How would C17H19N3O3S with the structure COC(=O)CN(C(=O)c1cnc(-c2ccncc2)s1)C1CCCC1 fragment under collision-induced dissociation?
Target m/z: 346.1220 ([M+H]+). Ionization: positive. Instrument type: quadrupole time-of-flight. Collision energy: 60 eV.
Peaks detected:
strong (>30%): 105.046 162.026 [C8H6N2S+] 163.033 [C8H7N2S+] 218.039 [C10H8N3OS+]
weak (<5%): 119.061 123.015 136.022 190.020 [C9H6N2OS+] 190.044 [C9H8N3S+]
CCS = 191.2
